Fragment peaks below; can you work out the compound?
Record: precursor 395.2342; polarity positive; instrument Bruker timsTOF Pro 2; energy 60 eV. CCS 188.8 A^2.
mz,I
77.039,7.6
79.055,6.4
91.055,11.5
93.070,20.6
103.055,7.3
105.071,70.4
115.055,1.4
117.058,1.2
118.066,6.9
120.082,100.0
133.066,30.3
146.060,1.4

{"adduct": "[M+H]+", "neutral_mass": "394.2256", "fragments": "133.066 C9H9O+, 120.082 C8H10N+, 118.066 C8H8N+, 105.071 C8H9+, 103.055 C8H7+, 93.070 C7H9+, 91.055 C7H7+, 77.039 C6H5+", "formula": "C24H30N2O3", "smiles": "CC1CN(Cc2ccccc2CNC(=O)C2COc3ccccc3C2)CC(C)O1"}
